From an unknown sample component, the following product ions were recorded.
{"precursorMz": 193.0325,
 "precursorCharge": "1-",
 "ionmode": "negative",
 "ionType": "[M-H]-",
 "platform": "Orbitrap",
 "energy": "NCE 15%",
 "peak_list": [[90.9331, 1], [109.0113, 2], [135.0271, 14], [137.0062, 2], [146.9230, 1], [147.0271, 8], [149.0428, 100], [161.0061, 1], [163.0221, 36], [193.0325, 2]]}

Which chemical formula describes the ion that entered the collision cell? C10H9O2S-
Losses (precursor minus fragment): CH2O (formaldehyde) to 163.0221, CO2 (carbon dioxide) to 149.0428, CH2O2 (formic acid (or H2O + CO)) to 147.0271
Write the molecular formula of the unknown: C10H10O2S
Library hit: Thiochroman-4-carboxylic Acid
Any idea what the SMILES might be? O=C(O)C1CCSc2ccccc21
